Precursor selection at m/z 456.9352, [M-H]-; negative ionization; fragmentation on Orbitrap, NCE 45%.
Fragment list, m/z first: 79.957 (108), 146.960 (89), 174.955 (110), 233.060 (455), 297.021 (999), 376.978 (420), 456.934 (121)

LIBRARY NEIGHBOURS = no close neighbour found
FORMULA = C16H10O10S3
DIAGNOSTIC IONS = 79.957 = SO3 radical anion
NAME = 8-Hydroxypyrene-1,3,6-trisulfonic acid
SMILES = O=S(=O)(O)c1cc(O)c2ccc3c(S(=O)(=O)O)cc(S(=O)(=O)O)c4ccc1c2c34
